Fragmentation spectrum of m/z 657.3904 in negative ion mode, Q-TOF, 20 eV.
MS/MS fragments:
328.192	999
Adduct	[2M-H]-
Formula	C20H27NO3
